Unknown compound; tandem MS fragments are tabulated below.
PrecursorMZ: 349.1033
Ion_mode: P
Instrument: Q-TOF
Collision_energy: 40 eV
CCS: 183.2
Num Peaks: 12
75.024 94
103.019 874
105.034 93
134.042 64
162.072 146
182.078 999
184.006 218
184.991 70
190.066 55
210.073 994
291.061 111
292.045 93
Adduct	[M+H]+
Formula	C14H18F2N2O4S
Name	4-[(3R,4S)-3,4-difluoropyrrolidine-1-carbonyl]-N-(1-hydroxypropan-2-yl)benzene-1-sulfonamide
Smiles	CC(CO)NS(=O)(=O)c1ccc(C(=O)N2CC(F)C(F)C2)cc1
